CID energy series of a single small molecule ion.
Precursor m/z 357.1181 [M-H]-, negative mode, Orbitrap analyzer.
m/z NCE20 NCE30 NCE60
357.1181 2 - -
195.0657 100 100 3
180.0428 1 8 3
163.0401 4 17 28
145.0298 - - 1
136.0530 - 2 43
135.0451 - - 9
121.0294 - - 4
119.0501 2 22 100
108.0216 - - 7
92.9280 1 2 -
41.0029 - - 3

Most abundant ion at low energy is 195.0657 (C10H11O4-); at high energy it is 119.0501 (C8H7O-).
FRAGMENTS	195.0657 C10H11O4-, 163.0401 C9H7O3-, 136.0530 C8H8O2-, 119.0501 C8H7O-
FORMULA	C16H22O9
SMILES	COc1c(CCC(=O)O)cccc1OC1OC(CO)C(O)C(O)C1O
